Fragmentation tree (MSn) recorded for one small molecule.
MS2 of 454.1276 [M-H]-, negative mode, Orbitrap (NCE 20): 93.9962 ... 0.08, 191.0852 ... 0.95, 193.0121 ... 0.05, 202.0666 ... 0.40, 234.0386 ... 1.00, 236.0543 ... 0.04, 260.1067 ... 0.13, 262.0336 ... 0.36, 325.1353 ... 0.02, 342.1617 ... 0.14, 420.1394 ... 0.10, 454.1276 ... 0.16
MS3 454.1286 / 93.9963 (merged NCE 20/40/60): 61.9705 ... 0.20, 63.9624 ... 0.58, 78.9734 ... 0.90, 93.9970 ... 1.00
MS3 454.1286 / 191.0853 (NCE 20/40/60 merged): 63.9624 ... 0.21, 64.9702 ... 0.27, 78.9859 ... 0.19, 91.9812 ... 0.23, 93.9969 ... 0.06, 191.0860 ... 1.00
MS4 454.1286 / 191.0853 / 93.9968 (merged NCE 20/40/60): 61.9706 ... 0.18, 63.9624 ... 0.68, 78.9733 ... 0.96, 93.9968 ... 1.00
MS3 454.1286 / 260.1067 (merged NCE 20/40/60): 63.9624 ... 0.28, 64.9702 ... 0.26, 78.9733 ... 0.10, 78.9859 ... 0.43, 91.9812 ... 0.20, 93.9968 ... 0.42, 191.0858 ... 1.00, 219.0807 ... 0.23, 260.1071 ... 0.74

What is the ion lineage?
C20H25FN3O4S2-, minus C19H21FN2O2S gives CH4NO2S-
C20H25FN3O4S2-, minus C13H10FNO2S gives C7H15N2O2S-, minus C6H11N gives CH4NO2S-
C20H25FN3O4S2-, minus C10H7FOS gives C10H18N3O3S-
Formula: C20H26FN3O4S2
Smiles: CS(=O)(=O)NCC1CCCCN1C(=O)C1CSC2(c3ccc(F)cc3)CCC(=O)N12
